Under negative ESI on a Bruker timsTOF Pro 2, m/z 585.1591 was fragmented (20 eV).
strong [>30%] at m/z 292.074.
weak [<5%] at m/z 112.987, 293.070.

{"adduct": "[2M-H]-", "formula": "C15H16ClNO3"}
